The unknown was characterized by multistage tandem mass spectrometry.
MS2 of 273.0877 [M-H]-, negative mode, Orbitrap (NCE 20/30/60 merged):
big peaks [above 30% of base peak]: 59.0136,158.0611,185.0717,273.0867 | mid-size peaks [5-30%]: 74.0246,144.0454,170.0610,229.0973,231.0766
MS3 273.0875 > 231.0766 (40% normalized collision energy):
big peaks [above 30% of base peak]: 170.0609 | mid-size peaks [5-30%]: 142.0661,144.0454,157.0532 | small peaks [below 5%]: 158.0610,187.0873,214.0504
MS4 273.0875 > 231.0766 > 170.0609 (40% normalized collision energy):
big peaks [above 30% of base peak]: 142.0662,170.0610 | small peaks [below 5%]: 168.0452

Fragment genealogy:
C14H13N2O4- -(C2H2O)-> C12H11N2O3- -(CH3NO2)-> C11H8NO-
FORMULA	C14H14N2O4
SMILES	C(c1c[nH]c2ccccc(=O)c12)C(NC(C)=O)C(=O)O
